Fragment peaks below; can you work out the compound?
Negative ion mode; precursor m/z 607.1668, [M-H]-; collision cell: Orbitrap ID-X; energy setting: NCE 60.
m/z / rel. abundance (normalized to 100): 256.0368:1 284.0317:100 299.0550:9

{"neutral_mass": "608.1741", "precursor_ion": "C28H31O15-", "fragments": "299.0550 C16H11O6-; 284.0317 C15H8O6-", "formula": "C28H32O15", "rdbe": "13", "class": "Flavonoids / Flavonoid glycosides", "groups": "phenol; alcohol; methoxy; glycoside; benzene ring", "smiles": "COc1ccc(-c2cc(=O)c3c(O)cc(OC4OC(COC5OC(C)C(O)C(O)C5O)C(O)C(O)C4O)cc3o2)cc1O", "name": "diosmin"}
